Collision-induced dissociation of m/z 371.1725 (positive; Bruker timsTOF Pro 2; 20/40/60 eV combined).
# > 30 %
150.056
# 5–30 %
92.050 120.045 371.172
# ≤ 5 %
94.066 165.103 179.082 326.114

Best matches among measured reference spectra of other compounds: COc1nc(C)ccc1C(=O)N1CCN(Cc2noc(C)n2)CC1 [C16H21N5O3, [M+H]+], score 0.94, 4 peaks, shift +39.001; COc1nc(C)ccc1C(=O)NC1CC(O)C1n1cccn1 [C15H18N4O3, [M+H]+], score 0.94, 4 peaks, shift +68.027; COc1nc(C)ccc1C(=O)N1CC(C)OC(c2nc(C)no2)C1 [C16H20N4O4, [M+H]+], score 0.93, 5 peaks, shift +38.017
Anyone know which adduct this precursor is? [M+H]+
Computed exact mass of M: 370.1641
Molecular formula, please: C19H22N4O4
Label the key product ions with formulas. 150.056 C8H8NO2+, 120.045 C7H6NO+, 92.050 C6H6N+
What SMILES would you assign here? O=C(c1ncoc1C1C2CC1N(C(=O)c1ccc(C)nc1OC)C2)N(C)C
